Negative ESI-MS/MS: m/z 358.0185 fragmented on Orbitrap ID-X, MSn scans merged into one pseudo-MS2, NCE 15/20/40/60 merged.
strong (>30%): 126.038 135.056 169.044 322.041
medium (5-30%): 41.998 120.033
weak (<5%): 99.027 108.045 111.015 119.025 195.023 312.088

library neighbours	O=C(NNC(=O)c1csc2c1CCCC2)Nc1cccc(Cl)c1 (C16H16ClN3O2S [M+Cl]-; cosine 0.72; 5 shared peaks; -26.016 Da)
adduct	[M+Cl]-
candidate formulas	C13H16Cl2FNO3 (-0.1 ppm), C14H14ClN3O2S (-1.3 ppm), C11H17NO6S2 (-2.0 ppm), C11H9N5O7 (-3.4 ppm), C13H3F2N9 (+3.6 ppm); 43 CHNOPSFCl formulas within 5 ppm
formula	C14H14ClN3O2S
precursor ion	C14H14Cl2N3O2S-
fragments	322.041 C14H13ClN3O2S-, 169.044 C7H9N2OS-, 135.056 C7H7N2O-
diagnostic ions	41.998 = cyanate
groups	amide, urea, benzene ring, thiophene, aryl chloride
smiles	Clc1ccc(NC(=O)Nc2sc(C)c(C)c2C(N)=O)cc1
name	2-{[(4-chloroanilino)carbonyl]amino}-4,5-dimethylthiophene-3-carboxamide
